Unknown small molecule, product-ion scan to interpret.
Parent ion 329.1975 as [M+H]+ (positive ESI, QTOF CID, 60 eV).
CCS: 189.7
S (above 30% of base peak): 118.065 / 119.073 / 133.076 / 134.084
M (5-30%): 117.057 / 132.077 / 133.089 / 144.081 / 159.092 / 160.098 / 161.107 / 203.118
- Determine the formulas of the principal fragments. 161.107 C10H13N2+; 159.092 C10H11N2+; 144.081 C10H10N+; 134.084 C8H10N2+; 133.089 C9H11N+; 133.076 C8H9N2+; 119.073 C8H9N+; 118.065 C8H8N+
- Annotation, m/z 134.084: C8H10N2+
- Based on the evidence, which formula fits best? C18H24N4O2
- Rings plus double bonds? 9
- Functional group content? amide, aniline nitrogen, benzene ring
- Any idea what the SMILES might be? C1Cc2cc(NC(C)c3nc(CCCC)no3)ccc2N1C(C)=O
